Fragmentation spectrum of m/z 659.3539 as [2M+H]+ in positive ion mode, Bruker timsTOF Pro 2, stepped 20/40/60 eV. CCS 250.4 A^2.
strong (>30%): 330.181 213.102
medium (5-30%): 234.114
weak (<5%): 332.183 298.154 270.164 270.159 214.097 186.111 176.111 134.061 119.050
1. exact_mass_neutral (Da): 329.1739
2. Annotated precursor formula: C36H47N6O6+
3. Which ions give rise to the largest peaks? 330.181 C18H24N3O3+; 234.114 C13H16NO3+; 213.102 C13H13N2O+
4. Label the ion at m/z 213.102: C13H13N2O+
5. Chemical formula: C18H23N3O3
6. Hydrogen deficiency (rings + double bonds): 9
7. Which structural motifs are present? ester; amide; methoxy; benzene ring; pyrazole
8. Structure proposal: Cc1cc(C)n(Cc2cccc(C(=O)NC(C)(C)C(=O)OC)c2)n1
